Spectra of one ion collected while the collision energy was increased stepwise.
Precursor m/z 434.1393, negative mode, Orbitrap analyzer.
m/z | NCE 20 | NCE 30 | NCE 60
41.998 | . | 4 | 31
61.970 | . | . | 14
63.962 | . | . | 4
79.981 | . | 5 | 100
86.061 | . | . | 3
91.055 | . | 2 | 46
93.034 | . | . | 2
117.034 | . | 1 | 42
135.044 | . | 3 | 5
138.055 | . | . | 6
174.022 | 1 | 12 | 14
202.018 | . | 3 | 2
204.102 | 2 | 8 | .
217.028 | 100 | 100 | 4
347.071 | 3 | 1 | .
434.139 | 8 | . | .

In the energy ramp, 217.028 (C7H9N2O4S-) starts as the base peak and 79.981 (H2NO2S-) ends as it.
Q: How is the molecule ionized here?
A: [M-H]-
Q: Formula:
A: C20H25N3O6S
Q: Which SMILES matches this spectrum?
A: Cc1oc(C)c(S(N)(=O)=O)c1C(=O)NCC(C(=O)N1CCOCC1)c1ccccc1
